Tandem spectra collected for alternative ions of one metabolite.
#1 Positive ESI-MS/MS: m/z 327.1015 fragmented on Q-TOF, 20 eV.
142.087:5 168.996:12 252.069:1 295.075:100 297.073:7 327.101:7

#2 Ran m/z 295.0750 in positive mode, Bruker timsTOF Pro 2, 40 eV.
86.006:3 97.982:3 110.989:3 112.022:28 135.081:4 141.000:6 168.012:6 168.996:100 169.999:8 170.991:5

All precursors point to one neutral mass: 326.0942 from 327.1015 as [M+H]+; 326.0939 from 295.0750 as [M+H-CH3OH]+.
Formula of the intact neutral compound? C14H18N2O5S. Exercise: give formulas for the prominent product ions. from the [M+H-CH3OH]+ precursor, 168.996 C7H5O3S+, 168.012 C7H6NO2S+, 141.000 C6H5O2S+, 112.022 C5H6NS+, 97.982 C4H2OS+. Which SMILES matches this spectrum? COC(=O)c1ccc(C(=O)NC2CCCN(C(=O)OC)C2)s1.
